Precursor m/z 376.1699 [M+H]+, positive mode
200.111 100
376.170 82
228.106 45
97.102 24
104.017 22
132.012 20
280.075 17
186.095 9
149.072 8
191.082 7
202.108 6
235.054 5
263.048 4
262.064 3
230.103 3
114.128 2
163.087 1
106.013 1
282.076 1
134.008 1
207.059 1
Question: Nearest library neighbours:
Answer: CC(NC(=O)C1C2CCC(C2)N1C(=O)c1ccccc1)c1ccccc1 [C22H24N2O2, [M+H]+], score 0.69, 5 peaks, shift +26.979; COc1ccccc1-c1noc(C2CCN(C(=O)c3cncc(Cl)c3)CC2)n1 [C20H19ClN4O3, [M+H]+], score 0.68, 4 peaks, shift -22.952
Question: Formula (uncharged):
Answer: C19H25N3O3S
Question: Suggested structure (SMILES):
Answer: COc1cccc(-c2noc(CSCC(=O)NC3CCCCC3C)n2)c1
Question: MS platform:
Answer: Bruker timsTOF Pro 2
Question: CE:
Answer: 20 eV
Question: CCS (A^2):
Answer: 192.1
